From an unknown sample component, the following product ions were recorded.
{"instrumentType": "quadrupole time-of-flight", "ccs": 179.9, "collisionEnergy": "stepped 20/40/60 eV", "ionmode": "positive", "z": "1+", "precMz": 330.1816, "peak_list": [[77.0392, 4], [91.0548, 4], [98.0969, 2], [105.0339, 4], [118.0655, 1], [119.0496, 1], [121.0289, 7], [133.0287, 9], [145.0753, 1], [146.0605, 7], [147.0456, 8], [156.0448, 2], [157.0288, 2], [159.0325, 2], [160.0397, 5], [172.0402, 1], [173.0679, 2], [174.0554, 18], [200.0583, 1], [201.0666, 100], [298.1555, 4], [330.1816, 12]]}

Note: [M+H]+ assumed; M = 330.1816 - 1.0073 = 329.1743 Da.
Even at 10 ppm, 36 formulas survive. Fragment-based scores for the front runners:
C9H25FN7O3P +0.8 ppm, 83%
C11H23N9OS -0.9 ppm, 70%
C18H23N3O3 +1.2 ppm, 93%
C10H27N5O5S +3.1 ppm, 59%
C13H24ClN7O +3.8 ppm, 84%
Formula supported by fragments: C18H23N3O3, +1.2 ppm, RDBE 9.
So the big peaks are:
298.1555 C17H20N3O2+, loss of methanol (CH4O)
201.0666 C11H9N2O2+, loss of C7H15NO
174.0554 C10H8NO2+, loss of C8H16N2O
160.0397 C9H6NO2+, loss of C9H18N2O
147.0456 C9H7O2+, loss of C9H17N3O
146.0605 C9H8NO+, loss of C9H16N2O2
133.0287 C8H5O2+, loss of C10H19N3O
121.0289 C7H5O2+, loss of C11H19N3O
105.0339 C7H5O+, loss of C11H19N3O2; benzoyl
With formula C18H23N3O3, the structure that explains the spectrum is COC1CCCN(C(=O)c2ccccc2Oc2cnn(C)c2)CC1.
